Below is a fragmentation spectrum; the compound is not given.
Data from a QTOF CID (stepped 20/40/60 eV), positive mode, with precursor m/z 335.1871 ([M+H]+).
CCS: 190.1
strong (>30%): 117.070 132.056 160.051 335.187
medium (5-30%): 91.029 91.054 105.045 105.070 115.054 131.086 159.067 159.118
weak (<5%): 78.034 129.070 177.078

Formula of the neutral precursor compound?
C20H22N4O
Putative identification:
3-methyl-N-({6,7,8,9-tetrahydro-5H-benzo[7]annulen-7-yl}methyl)-3H-imidazo[4,5-b]pyridine-7-carboxamide
Any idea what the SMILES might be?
Cn1cnc2c(C(=O)NCC3CCc4ccccc4CC3)ccnc21
